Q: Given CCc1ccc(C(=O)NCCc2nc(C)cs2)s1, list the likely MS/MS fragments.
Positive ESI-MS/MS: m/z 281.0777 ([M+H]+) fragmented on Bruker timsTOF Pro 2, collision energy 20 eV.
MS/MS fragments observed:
{126.0379   100; 128.0343   5; 139.0220   37; 156.0484   10; 169.0436   4; 281.0780   21}
